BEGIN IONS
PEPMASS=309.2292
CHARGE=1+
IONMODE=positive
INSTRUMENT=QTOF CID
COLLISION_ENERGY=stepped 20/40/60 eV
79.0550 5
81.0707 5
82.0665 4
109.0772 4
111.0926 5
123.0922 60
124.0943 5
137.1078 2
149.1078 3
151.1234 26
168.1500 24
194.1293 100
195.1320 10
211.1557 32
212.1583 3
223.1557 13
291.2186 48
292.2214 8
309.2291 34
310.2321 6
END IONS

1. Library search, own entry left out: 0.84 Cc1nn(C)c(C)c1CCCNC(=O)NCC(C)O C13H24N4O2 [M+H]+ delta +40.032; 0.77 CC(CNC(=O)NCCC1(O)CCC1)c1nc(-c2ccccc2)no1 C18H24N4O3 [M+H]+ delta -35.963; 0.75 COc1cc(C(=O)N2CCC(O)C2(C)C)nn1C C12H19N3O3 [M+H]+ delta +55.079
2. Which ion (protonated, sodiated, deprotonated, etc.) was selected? [M+H]+
3. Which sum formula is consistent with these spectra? C16H28N4O2
4. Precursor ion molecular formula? C16H29N4O2+
5. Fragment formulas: 291.2186 C16H27N4O+; 223.1557 C11H19N4O+; 211.1557 C10H19N4O+; 194.1293 C10H16N3O+; 168.1500 C9H18N3+; 151.1234 C9H15N2+; 123.0922 C7H11N2+; 111.0926 C6H11N2+
6. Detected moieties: alcohol, urea, pyrazole
7. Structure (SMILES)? Cc1nn(C)c(C)c1CCCNC(=O)NCCC1(O)CCC1
